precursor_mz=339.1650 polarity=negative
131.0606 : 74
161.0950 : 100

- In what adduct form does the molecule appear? [M-H]-
- Formula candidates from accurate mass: C19H24N4S (+0.3 ppm), C17H26FN2O2P (+2.0 ppm), C16H31ClFO2P (-3.4 ppm); 21 CHNOPSFCl formulas within 5 ppm
- What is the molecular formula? C19H24N4S
- Precursor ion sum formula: C19H23N4S-
- Report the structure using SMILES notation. C(C)N(CC)c1ccc(C=NNC(=S)Nc2cccc(C)c2)cc1
- Instrument: Orbitrap ID-X
- CE: NCE 60%
